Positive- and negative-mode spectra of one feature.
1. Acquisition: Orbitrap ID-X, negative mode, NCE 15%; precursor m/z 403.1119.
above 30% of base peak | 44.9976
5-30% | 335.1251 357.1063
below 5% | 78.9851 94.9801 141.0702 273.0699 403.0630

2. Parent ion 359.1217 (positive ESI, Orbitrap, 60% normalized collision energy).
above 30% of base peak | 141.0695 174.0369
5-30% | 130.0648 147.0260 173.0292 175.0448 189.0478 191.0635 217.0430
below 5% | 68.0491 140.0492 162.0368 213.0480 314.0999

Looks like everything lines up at 358.1137 from 403.1119 as [M+HCOO]-, 358.1144 from 359.1217 as [M+H]+ neutral.
formula	C22H18N2OS
fragments	from the [M+H]+ precursor, 191.0635 C10H11N2S+, 175.0448 C10H9NS+, 174.0369 C10H8NS+, 173.0292 C10H7NS+, 141.0695 C11H9+
smiles	O=C(Cc1cccc2ccccc12)NCc1cncc(-c2ccsc2)c1
